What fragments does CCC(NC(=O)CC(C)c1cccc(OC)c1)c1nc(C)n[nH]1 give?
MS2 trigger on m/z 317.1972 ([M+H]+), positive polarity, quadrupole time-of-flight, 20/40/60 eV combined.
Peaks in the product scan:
77.0389 4
79.0545 5
84.0559 7
91.0547 2
96.0559 10
103.0545 5
105.0702 13
120.0574 3
121.0650 4
124.0874 100
135.0809 34
141.1140 43
317.1979 20
